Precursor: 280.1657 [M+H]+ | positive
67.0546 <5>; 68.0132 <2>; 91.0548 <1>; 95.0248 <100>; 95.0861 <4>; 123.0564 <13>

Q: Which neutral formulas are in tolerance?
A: C14H21N3O3 (+0.5 ppm), C12H23F2N3S (+1.2 ppm), C11H22FN3O4 (-3.6 ppm), C8H22N7O2P (+4.2 ppm), C12H18FN7 (-8.4 ppm); 11 CHNOPSFCl formulas within 10 ppm
Q: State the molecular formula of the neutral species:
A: C14H21N3O3
Q: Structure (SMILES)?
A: CCn1cc(C(=O)NC2CCCCCC2C(=O)O)cn1
Q: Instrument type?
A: Bruker timsTOF Pro 2
Q: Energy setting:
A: 60 eV
Q: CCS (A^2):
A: 164.8
